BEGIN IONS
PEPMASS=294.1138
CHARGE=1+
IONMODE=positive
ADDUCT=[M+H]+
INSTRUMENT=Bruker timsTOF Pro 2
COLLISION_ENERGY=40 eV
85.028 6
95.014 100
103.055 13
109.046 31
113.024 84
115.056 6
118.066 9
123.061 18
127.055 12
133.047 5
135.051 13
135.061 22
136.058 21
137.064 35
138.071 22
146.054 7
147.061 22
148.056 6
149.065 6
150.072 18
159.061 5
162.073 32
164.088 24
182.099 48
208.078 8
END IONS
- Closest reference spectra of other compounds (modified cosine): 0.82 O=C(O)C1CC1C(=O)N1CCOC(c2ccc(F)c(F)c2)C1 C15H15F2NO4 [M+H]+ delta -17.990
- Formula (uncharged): C15H16FNO4
- Write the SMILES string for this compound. O=C(O)C1(C(=O)N2CCOC(c3ccc(F)cc3)C2)CC1
- Which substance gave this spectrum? 1-[2-(4-fluorophenyl)morpholine-4-carbonyl]cyclopropane-1-carboxylic acid
